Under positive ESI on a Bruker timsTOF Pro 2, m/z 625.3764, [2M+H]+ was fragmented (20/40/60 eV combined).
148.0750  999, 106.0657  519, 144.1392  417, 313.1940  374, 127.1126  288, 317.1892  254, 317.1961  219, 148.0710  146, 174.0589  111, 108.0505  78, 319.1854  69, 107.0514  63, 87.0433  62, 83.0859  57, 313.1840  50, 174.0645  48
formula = C19H24N2O2
precursor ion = C38H49N4O4+
smiles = c1(NC(C)=O)ccc(CNCc2ccc(COCC)cc2)cc1
